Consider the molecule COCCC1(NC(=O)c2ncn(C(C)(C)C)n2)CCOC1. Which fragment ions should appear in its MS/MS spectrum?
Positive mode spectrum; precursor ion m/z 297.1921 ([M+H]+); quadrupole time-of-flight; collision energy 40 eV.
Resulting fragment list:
209.1041 71 C9H13N4O2+
181.0728 49 C7H9N4O2+
163.0625 16 C7H7N4O+
115.0764 14 C6H11O2+
113.0466 96 C3H5N4O+
97.0656 100 C6H9O+
96.0819 4 C6H10N+
96.0202 90 C3H2N3O+
95.0362 7 C3H3N4+
79.0555 14 C6H7+
77.0394 7 C6H5+
69.0714 5 C5H9+
CCS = 171.6
